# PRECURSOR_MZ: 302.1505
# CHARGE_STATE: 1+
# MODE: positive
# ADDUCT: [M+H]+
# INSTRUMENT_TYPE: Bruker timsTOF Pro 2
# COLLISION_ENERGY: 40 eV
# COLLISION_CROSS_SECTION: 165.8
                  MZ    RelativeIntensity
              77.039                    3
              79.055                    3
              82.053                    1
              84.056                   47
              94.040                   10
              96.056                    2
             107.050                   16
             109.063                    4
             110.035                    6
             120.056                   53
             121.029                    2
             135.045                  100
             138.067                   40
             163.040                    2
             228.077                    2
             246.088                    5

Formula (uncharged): C16H19N3O3. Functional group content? amide; benzene ring; pyrazole. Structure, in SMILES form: C(C(C)C)n1nccc1NC(=O)C1COc2ccccc2O1.
